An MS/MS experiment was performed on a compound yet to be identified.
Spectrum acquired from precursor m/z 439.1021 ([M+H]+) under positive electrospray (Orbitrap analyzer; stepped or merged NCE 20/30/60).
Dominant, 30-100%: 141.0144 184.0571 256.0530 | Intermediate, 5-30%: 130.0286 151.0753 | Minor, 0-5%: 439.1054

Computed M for [M+H]+: 439.1021 - 1.0073 = 438.0948
Taking C24H17ClF2N2O2 from the 161 candidates at 5 ppm (+0.4 ppm error, RDBE 16).
Diagnostic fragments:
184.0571 C9H8F2NO+, loss of C15H10ClNO
141.0144 C7H3F2O+, loss of C17H15ClN2O
130.0286 C8H4NO+, loss of C16H14ClF2NO
Candidate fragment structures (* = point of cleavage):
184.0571 *CCN(*)C(=O)c1ccc(F)c(F)c1
141.0144 *C(=O)c1ccc(F)c(F)c1
Answer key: (R)-VU 6008667 (C24H17ClF2N2O2); SMILES Cc1cc(C23c4ccccc4C(=O)N2CCN3C(=O)c2ccc(F)c(F)c2)ccc1Cl
Any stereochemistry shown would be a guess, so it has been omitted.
